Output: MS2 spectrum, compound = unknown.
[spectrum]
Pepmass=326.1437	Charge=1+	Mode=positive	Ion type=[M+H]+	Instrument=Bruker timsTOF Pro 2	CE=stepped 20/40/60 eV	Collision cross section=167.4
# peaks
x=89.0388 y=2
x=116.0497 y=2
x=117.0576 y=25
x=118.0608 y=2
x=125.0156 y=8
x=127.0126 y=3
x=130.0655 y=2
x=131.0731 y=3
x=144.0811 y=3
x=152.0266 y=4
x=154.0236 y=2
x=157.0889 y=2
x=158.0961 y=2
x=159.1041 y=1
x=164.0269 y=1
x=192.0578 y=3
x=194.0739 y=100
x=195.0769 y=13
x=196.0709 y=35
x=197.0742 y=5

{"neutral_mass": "325.1357", "precursor_ion": "C16H22ClFN3O+", "fragments": "152.0266 C8H7ClN+; 125.0156 C7H6Cl+; 117.0576 C8H7N+", "diagnostic_ions": "125.0156 = chlorobenzyl", "formula": "C16H21ClFN3O", "rdbe": "7", "groups": "amide; tertiary amine; aniline nitrogen; benzene ring; pyrrolidine; aryl chloride", "smiles": "C1CCCN1c1cccc(Cl)c1CN1CC(F)CC1C(N)=O", "name": "(2S,4R)-1-{[2-chloro-6-(pyrrolidin-1-yl)phenyl]methyl}-4-fluoropyrrolidine-2-carboxamide"}
